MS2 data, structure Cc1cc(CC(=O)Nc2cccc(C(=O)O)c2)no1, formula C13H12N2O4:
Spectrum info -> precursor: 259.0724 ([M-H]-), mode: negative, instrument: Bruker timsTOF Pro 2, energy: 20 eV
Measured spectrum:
78.036 0.04
92.050 0.03
95.024 0.04
96.046 1.00
118.029 0.09
143.064 0.03
159.056 0.03
173.074 0.06
200.060 0.04
215.085 0.04
259.072 0.31
Ion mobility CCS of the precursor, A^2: 168.9
